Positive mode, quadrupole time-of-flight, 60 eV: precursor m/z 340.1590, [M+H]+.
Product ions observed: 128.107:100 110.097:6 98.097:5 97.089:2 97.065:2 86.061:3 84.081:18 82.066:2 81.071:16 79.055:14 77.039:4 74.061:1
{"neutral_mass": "339.1507", "precursor_ion": "C15H20F2N5O2+", "fragments": "128.107 C7H14NO+; 110.097 C7H12N+; 98.097 C6H12N+; 84.081 C5H10N+; 81.071 C6H9+", "diagnostic_ions": "84.081 = tetrahydropyridinium (piperidine type)", "formula": "C15H19F2N5O2", "rdbe": "8", "groups": "alcohol, tertiary amine, benzene ring, piperidine", "smiles": "n1(-c2ccc(OC(F)F)cc2)nnnc1CN1CCCCC1CO"}
